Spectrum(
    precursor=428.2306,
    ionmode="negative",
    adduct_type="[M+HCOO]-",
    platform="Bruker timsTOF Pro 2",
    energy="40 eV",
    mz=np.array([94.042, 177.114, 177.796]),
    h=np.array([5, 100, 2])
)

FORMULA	C21H29N5O2
SMILES	COc1ccc(CCC(C)NC(=O)N2CCC(Nc3cccnn3)CC2)cc1
